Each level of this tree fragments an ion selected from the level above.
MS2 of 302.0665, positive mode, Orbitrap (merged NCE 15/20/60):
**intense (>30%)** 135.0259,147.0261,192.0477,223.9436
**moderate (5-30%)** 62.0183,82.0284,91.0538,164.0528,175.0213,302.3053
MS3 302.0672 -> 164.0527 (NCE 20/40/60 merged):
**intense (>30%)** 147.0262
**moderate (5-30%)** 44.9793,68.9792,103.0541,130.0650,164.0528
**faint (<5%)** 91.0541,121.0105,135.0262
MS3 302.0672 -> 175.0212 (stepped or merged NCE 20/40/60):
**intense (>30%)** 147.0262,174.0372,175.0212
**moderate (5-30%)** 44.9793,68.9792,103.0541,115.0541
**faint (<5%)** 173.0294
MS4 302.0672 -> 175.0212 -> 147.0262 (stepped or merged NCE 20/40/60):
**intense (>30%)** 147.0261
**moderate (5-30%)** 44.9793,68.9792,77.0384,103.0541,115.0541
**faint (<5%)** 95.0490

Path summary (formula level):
C16H16NOS2+ -(C7H6OS)-> C9H10NS+
C16H16NOS2+ -(C6H9NS)-> C10H7OS+ -(CO)-> C9H7S+
ADDUCT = [M+H]+
FORMULA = C16H15NOS2
SMILES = O=C1NCCC1(Sc1ccccc1)Sc1ccccc1
